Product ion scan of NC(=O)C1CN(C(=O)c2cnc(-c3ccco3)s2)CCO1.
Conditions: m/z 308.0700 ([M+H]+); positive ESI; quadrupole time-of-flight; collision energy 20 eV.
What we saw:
30-100%: 308.0707 177.9964 | 5-30%: 263.0487 | 0-5%: 152.0178 150.0019 129.0664
CCS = 165.9
